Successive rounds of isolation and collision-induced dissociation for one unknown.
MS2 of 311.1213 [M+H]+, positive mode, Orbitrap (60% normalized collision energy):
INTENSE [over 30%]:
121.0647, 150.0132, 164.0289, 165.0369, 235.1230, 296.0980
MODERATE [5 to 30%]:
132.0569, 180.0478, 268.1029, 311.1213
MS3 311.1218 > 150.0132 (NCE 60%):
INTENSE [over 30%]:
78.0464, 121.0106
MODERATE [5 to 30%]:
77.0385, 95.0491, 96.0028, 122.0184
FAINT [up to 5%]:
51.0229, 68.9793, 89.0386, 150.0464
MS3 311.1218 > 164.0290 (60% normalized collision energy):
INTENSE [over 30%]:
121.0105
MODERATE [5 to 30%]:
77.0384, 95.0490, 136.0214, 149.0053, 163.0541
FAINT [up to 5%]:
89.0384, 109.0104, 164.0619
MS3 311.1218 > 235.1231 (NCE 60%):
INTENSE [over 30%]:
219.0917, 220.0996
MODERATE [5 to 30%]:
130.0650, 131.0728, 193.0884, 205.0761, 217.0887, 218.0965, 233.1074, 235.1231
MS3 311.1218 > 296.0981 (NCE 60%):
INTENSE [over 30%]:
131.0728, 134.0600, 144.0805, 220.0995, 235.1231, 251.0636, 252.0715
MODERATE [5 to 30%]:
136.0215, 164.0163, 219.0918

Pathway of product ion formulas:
C18H19N2OS+ -(CH3)-> C17H16N2OS+
Deduce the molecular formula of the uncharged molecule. C18H18N2OS
Elucidated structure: COc1ccc(-c2csc(Nc3cccc(C)c3C)n2)cc1
